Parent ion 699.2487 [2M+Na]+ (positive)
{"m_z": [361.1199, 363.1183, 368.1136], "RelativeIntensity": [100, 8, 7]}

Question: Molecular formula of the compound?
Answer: C16H22N2O4S
Question: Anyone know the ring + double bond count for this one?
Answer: 7
Question: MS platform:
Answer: Bruker timsTOF Pro 2
Question: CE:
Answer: 40 eV
Question: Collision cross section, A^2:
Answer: 265.2
